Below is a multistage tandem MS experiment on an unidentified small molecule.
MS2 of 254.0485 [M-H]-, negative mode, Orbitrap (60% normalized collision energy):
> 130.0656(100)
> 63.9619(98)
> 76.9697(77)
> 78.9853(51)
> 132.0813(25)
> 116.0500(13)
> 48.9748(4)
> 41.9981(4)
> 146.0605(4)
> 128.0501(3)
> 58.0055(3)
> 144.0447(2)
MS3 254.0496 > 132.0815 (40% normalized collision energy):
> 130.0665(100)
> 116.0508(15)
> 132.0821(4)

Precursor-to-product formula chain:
C11H12NO4S- -(C2H2O4S)-> C9H10N-
Formula	C11H13NO4S
Smiles	CS(=O)(=O)N1CC(CC(=O)O)c2ccccc21
